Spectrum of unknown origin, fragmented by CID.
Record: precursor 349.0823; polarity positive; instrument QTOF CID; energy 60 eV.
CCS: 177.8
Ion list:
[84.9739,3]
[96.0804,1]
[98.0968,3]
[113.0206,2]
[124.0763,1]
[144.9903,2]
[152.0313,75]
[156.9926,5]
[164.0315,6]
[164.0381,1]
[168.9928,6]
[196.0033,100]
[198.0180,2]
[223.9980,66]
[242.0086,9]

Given [M+H-NH3]+, one obtains M = 349.0823 + 16.0193 = 365.1016 Da.
116 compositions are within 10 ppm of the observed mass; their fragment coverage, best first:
C17H17F2N3O2S +1.7 ppm, 100%
C10H17F2N9S2 -0.2 ppm, 99%
C12H15N9O3S -0.8 ppm, 99%
C11H19N5O7S +2.9 ppm, 96%
Equal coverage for C17H17F2N3O2S and C10H17F2N9S2 in the MS/MS; the formula we report is C17H17F2N3O2S (+1.7 ppm, RDBE 10).
Proposed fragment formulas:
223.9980 C10H4F2NOS+, loss of C7H11NO
196.0033 C9H4F2NS+, loss of C8H11NO2
98.0968 C6H12N+, loss of C11H3F2NO2S
Give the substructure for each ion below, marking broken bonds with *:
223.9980 *C(=O)c1csc(-c2ccc(F)c(F)c2)n1
196.0033 *c1csc(-c2ccc(F)c(F)c2)n1
98.0968 *N(C)C1(*)CCCC1
This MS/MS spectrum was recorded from c1cc(-c2nc(C(=O)N(C)C3(C(N)=O)CCCC3)cs2)cc(F)c1F, which has the formula C17H17F2N3O2S.
